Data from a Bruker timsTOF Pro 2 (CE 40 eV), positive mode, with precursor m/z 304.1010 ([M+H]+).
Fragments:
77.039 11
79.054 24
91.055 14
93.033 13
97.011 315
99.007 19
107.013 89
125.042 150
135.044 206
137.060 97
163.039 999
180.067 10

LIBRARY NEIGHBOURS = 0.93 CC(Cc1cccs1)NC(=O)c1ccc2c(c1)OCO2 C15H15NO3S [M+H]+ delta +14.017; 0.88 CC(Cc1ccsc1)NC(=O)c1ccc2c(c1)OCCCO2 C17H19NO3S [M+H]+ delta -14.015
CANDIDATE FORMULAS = C11H20F3NOS2 (-0.4 ppm), C16H17NO3S (+2.7 ppm), C13H15F2NO5 (+6.3 ppm); 45 CHNOPSFCl formulas within 10 ppm
FORMULA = C16H17NO3S
GROUPS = amide, benzene ring, thiophene
SMILES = CC(Cc1ccsc1)NC(=O)c1ccc2c(c1)OCCO2
NAME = N-[1-(thiophen-3-yl)propan-2-yl]-2,3-dihydro-1,4-benzodioxine-6-carboxamide
